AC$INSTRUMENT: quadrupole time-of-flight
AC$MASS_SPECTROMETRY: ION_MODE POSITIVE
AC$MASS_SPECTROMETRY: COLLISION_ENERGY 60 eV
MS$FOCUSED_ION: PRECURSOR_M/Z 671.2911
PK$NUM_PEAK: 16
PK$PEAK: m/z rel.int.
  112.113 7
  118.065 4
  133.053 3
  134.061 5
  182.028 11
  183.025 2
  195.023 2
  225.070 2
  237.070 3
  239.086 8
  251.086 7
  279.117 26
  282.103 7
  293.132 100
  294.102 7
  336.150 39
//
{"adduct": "[2M+H]+", "neutral_mass": "335.1416", "formula": "C15H21N5O2S", "smiles": "CC(C)N(C1CCC1)S(=O)(=O)c1cccc(-c2nnnn2C)c1"}
